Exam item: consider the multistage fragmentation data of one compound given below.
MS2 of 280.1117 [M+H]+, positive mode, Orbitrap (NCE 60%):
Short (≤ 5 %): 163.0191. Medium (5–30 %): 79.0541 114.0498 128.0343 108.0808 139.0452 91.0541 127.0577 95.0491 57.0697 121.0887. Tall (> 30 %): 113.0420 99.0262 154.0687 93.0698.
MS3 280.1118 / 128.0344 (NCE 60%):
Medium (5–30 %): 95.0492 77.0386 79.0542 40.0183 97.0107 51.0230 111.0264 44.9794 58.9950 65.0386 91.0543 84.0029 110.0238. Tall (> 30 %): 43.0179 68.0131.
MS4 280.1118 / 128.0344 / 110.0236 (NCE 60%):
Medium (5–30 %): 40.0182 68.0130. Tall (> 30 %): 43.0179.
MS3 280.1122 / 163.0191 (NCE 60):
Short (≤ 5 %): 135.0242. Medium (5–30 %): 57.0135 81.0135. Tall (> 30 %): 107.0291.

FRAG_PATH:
C13H18N3O2S+, minus C6H13O2 gives C7H5N3S+
{"formula": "C13H17N3O2S", "smiles": "Cc1ocnc1C(=O)NCc1nc(C(C)(C)C)cs1"}
